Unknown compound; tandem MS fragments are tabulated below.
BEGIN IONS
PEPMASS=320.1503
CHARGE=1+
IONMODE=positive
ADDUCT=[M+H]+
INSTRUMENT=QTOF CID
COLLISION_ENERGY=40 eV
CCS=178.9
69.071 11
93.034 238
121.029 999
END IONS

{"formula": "C17H21NO5", "smiles": "CC(C)=CCOc1cccc(C(=O)N2CCOCC2C(=O)O)c1"}
